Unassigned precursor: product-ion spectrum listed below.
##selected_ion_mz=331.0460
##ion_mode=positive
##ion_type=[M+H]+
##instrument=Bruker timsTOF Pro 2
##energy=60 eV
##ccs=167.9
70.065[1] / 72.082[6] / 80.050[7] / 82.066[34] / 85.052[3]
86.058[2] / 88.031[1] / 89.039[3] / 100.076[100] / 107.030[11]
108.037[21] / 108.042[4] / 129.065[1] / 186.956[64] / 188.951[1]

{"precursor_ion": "C13H17BrFN2O2+", "fragments": "186.956 C7H5BrF+; 108.037 C7H5F+; 107.030 C7H4F+; 100.076 C5H10NO+; 82.066 C5H8N+; 80.050 C5H6N+; 72.082 C4H10N+", "formula": "C13H16BrFN2O2", "rdbe": "6", "groups": "amide, secondary amine, benzene ring, morpholine, aryl fluoride, aryl bromide", "smiles": "O=C(NCc1ccc(F)cc1Br)C1NCCOC1C"}
